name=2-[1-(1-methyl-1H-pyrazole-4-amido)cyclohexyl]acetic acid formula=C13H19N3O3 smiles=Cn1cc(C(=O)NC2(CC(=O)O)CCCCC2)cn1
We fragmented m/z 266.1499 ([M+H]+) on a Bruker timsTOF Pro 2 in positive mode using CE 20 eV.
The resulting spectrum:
Low abundance (below 5%): 81.0701 [C6H9+],95.0865 [C7H11+],127.0645 [C6H9NO2+]. Less abundant (5-30%): 83.0603 [C4H7N2+],98.0965 [C6H12N+],123.0814 [C8H11O+],127.0507,140.1082 [C8H14NO+],206.1294 [C11H16N3O+],248.1393 [C13H18N3O2+]. Abundant (above 30% of base peak): 109.0404 [C5H5N2O+],126.0668 [C5H8N3O+],266.1496 [C13H20N3O3+].
Ion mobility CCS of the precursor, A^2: 158.8
